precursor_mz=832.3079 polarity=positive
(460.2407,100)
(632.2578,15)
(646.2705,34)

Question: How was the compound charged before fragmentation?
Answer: [M]+
Question: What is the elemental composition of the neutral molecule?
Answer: C47H50N3O7S2+
Question: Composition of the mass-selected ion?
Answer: C47H50N3O7S2+
Question: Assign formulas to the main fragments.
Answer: 632.2578 C38H38N3O4S+
Question: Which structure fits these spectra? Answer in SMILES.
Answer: CCOc1ccc(Nc2ccc(C(=C3C=CC(=[N+](CC)Cc4cccc(S(=O)(=O)O)c4)C=C3C)c3ccc(N(CC)Cc4cccc(S(=O)(=O)O)c4)cc3C)cc2)cc1
Question: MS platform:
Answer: Orbitrap ID-X
Question: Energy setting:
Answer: NCE 20/45/60 merged
